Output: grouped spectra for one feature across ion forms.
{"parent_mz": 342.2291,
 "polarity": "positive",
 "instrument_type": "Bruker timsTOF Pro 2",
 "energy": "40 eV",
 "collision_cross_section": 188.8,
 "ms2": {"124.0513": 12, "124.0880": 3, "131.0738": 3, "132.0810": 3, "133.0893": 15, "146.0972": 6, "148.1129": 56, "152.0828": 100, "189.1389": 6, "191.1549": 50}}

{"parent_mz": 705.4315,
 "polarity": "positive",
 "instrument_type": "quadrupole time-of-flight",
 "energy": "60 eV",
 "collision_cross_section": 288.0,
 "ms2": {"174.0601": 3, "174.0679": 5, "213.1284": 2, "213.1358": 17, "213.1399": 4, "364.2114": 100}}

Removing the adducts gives 341.2218 from 342.2291 as [M+H]+; 341.2211 from 705.4315 as [2M+Na]+.
- Empirical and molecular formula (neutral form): C19H27N5O
- Key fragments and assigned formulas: from the [M+H]+ precursor, 191.1549 C12H19N2+, 152.0828 C7H10N3O+, 148.1129 C10H14N+, 133.0893 C9H11N+, 124.0513 C5H6N3O+
- Candidate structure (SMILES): CCc1nn(C)cc1NC(=O)N1CCN(c2cc(C)ccc2C)CC1
- Name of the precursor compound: 4-(2,5-dimethylphenyl)-N-(3-ethyl-1-methyl-1H-pyrazol-4-yl)piperazine-1-carboxamide
